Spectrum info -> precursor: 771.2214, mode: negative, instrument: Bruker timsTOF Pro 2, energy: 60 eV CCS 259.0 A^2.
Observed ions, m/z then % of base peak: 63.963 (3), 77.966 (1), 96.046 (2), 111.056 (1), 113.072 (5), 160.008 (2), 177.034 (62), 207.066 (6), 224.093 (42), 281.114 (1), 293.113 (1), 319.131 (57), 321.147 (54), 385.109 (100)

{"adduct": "[2M-H]-", "neutral_mass": "386.1148", "formula": "C16H22N2O7S", "groups": "carboxylic acid, amide, methoxy, sulfonamide, benzene ring", "smiles": "COc1ccc(C(CC(=O)O)NC(=O)CN2CCCS2(=O)=O)cc1OC"}
